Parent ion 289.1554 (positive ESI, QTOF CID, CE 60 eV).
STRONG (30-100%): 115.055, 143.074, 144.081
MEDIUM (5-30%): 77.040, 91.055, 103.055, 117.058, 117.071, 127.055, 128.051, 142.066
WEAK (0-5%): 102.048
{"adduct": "[M+H]+", "neutral_mass": "288.1474", "formula": "C16H20N2O3", "precursor_ion": "C16H21N2O3+", "fragments": "144.081 C10H10N+, 143.074 C10H9N+, 115.055 C9H7+", "smiles": "COC(=O)C(C)(C)NC(=O)Cn1cc(C)c2ccccc21"}
